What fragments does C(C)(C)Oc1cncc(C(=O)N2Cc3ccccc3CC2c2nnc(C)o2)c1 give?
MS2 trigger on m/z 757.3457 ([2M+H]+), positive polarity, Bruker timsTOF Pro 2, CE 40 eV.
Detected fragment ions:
DOMINANT (> 30 %) | 379.1761
INTERMEDIATE (5–30 %) | 164.0717 295.1444
CCS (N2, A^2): 278.7
